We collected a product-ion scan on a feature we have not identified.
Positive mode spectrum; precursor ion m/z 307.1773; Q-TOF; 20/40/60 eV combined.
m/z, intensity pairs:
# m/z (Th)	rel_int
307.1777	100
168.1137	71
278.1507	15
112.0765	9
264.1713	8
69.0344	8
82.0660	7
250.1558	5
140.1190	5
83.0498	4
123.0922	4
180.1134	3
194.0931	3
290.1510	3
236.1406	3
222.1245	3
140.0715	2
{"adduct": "[M+H]+", "neutral_mass": "306.1692", "formula": "C15H22N4O3", "rdbe": "7", "name": "4-methyl-5-{4-[(1,2,4-oxadiazol-3-yl)methyl]piperidine-1-carbonyl}piperidin-2-one", "smiles": "CC1CC(=O)NCC1C(=O)N1CCC(Cc2ncon2)CC1"}
